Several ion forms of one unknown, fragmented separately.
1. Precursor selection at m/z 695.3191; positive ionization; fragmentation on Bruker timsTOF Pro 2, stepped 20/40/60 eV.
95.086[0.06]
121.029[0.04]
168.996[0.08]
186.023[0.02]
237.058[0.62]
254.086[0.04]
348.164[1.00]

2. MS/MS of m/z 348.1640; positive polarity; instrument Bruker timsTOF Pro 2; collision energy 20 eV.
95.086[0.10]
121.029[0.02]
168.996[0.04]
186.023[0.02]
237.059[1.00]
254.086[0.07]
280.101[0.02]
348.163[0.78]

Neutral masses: 347.1559 from 695.3191 as [2M+H]+, 347.1567 from 348.1640 as [M+H]+.
1. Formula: C19H25NO3S
2. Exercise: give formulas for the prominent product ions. from the [2M+H]+ precursor, 348.164 C19H26NO3S+; 254.086 C12H16NO3S+; 237.058 C12H13O3S+; 168.996 C7H5O3S+; 95.086 C7H11+
3. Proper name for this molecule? N-({[1,1'-bi(cyclopropane)]-1-yl}methyl)-4-(cyclopentanesulfonyl)benzamide
4. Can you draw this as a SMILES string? O=C(NCC1(C2CC2)CC1)c1ccc(S(=O)(=O)C2CCCC2)cc1
